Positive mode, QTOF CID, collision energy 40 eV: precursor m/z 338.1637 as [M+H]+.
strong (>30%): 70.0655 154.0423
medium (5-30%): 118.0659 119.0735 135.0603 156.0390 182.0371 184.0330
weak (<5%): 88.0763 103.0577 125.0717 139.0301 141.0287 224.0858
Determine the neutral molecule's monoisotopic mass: 337.1557
What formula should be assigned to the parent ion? C17H25ClN3O2+
Which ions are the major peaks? 182.0371 C9H9ClNO+, 154.0423 C8H9ClN+, 125.0717 C6H9N2O+, 119.0735 C8H9N+, 118.0659 C8H8N+, 70.0655 C4H8N+
Annotation, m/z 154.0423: C8H9ClN+
Loss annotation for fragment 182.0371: C8H16N2O
Can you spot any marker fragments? 70.0655 = pyrrolinium (proline/pyrrolidine immonium)
Give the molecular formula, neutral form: C17H24ClN3O2
Equivalents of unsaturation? 7
Annotated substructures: amide; secondary amine; tertiary amine; benzene ring; morpholine; pyrrolidine; aryl chloride
SMILES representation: O=C(NCC(c1cccc(Cl)c1)N1CCOCC1)C1CCCN1
